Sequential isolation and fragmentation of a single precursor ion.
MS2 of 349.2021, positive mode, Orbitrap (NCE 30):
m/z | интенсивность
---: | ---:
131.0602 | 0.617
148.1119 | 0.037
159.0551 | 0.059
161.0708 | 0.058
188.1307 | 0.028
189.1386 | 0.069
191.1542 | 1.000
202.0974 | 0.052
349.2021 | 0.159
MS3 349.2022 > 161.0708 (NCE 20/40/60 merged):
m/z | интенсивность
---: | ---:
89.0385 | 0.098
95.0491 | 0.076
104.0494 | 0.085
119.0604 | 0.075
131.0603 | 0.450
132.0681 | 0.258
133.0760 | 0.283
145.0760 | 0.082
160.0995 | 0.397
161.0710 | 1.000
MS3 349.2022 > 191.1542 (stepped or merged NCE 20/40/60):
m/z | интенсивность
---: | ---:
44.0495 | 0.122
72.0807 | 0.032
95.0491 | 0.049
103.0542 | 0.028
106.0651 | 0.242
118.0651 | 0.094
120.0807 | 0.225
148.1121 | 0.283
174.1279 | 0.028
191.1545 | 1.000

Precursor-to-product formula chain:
C21H25N4O+ -(C12H16N2)-> C9H9N2O+
C21H25N4O+ -(C9H6N2O)-> C12H19N2+
{"adduct": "[M+H]+", "formula": "C21H24N4O", "name": "1-(2-ethyl-4-phenylpiperazin-1-yl)-2-{1H-pyrrolo[2,3-b]pyridin-3-yl}ethan-1-one", "smiles": "CCC1CN(c2ccccc2)CCN1C(=O)Cc1c[nH]c2ncccc12"}
